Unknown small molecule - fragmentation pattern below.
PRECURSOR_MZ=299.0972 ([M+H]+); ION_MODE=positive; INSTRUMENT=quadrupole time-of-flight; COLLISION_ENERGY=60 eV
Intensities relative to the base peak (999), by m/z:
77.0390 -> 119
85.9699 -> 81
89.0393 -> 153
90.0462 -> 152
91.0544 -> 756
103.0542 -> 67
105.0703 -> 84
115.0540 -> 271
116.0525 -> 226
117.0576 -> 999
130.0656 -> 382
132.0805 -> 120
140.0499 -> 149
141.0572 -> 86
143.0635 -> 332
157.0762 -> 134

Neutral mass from [M+H]+: 299.0972 - 1.0073 = 298.0899 Da.
Note: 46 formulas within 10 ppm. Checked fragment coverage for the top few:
C12H15FN4O2S -0.2 ppm, 100%
C13H19N2O2PS -1.9 ppm, 100%
C15H14N4OS +3.7 ppm, 100%
C12H18N4OS2 -7.6 ppm, 96%
Tied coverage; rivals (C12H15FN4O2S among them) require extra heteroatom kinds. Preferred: C15H14N4OS, +3.7 ppm, RDBE 11.
My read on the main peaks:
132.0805 C9H10N+, loss of C6H5N3OS
130.0656 C9H8N+, loss of C6H7N3OS
117.0576 C8H7N+, loss of C7H8N3OS
115.0540 C9H7+, loss of C6H8N4OS
105.0703 C8H9+, loss of C7H6N4OS
91.0544 C7H7+, loss of C8H8N4OS; benzyl/tropylium
90.0462 C7H6+, loss of C8H9N4OS
89.0393 C7H5+, loss of C8H10N4OS
77.0390 C6H5+, loss of C9H10N4OS; phenyl
Here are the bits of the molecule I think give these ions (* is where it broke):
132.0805 *N1c2ccccc2CC1C
130.0656 *N1c2ccccc2CC1C
117.0576 *C1Cc2ccccc2N1*
115.0540 *c1ccccc1CC(*)C
The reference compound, Cc1cc(=O)n2nc(N3c4ccccc4CC3C)sc2n1, has the formula C15H14N4OS.
